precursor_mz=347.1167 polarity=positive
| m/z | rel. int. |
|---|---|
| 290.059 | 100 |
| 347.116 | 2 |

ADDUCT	[M+H]+
FORMULA	C18H19ClN2O3
FRAGMENTS	290.059 C15H13ClNO3+
RDBE	10
SMILES	CC(C)c1ccoc1C(=O)Nc1ccc(Cl)c(C(=O)NC2CC2)c1
INSTRUMENT	Bruker timsTOF Pro 2
COLLISION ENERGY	20 eV
CCS	186.7
